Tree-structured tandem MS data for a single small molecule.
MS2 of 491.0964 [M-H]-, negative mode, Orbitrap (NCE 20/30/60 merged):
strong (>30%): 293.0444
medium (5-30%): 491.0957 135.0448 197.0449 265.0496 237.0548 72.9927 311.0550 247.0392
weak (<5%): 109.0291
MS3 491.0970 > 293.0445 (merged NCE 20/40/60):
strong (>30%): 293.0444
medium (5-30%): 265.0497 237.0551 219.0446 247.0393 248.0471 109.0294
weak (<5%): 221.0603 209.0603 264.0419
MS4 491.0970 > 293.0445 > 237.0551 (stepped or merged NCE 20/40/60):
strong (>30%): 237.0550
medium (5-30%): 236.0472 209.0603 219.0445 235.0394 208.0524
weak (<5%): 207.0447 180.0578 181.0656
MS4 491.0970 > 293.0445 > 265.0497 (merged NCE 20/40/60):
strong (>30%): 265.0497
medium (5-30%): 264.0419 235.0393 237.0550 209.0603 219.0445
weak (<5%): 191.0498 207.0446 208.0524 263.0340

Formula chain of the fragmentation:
C26H19O10- -(C9H10O5)-> C17H9O5- -(C2O2)-> C15H9O3-
C26H19O10- -(C9H10O5)-> C17H9O5- -(CO)-> C16H9O4-
1. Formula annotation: C26H20O10
2. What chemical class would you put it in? Phenylpropanoids and polyketides > 2-arylbenzofuran flavonoids
3. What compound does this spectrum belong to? Salvianolic acid C
4. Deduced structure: O=C(C=Cc1ccc(O)c2oc(-c3ccc(O)c(O)c3)cc12)OC(Cc1ccc(O)c(O)c1)C(=O)O
